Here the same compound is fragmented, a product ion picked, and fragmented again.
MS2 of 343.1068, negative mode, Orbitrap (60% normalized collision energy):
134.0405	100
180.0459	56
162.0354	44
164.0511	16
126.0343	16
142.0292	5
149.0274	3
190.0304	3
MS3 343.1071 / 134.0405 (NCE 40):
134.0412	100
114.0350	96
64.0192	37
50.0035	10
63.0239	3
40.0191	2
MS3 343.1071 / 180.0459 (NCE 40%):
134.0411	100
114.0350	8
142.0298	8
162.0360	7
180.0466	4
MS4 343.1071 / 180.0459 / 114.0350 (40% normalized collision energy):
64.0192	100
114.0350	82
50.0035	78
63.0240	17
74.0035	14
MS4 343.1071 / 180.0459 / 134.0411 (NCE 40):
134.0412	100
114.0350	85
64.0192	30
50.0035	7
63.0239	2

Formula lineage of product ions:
C16H15F4N2O2-, minus C8H10F3NO2 gives C8H5FN-
Note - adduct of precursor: [M-H]-
Which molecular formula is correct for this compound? C16H16F4N2O2
Annotated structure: C1CCC(C(F)(F)F)CN1C(=O)CC1C(=O)Nc2ccc(F)cc21
